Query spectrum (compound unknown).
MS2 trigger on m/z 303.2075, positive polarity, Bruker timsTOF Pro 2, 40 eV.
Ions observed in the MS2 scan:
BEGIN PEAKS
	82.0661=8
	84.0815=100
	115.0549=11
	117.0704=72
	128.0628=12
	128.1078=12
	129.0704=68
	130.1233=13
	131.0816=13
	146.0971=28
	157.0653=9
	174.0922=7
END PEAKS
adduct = [M+H]+
formula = C18H26N2O2
smiles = CCOC1CCCN(C(=O)Cc2cccc3c2CCNC3)C1
